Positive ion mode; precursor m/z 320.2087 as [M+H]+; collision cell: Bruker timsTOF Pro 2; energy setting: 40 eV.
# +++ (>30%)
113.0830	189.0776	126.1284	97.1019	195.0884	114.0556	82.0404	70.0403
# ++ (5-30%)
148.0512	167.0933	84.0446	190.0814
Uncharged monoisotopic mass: 319.2008
Base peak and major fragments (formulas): 195.0884 C8H11N4O2+; 189.0776 C9H9N4O+; 126.1284 C8H16N+; 113.0830 C4H9N4+; 97.1019 C7H13+
The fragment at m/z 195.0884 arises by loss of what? C8H15N
Give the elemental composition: C16H25N5O2
How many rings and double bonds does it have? 7
Putative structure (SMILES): C1C(C(=O)N(C)Cc2nnc[nH]2)CC(=O)N1C1CCC(C)CC1
